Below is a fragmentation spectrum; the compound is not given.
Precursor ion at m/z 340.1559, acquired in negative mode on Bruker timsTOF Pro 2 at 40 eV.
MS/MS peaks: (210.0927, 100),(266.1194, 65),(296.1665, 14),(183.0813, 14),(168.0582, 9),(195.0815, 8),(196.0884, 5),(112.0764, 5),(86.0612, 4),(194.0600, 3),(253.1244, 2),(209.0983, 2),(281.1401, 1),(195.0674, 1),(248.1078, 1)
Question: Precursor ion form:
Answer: [M-H]-
Question: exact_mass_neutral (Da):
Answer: 341.1627
Question: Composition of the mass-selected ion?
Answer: C20H22NO4-
Question: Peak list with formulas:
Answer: 296.1665 C19H22NO2-, 266.1194 C17H16NO2-, 210.0927 C14H12NO-
Question: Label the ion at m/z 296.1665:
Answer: C19H22NO2-
Question: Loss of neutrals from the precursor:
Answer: CO2 (carbon dioxide) to 296.1665
Question: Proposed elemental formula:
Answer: C20H23NO4
Question: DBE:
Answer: 10
Question: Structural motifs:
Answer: carboxylic acid, amide, methoxy, benzene ring
Question: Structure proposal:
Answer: COc1ccccc1-c1ccc(C(C)NC(=O)C(C)(C)C(=O)O)cc1
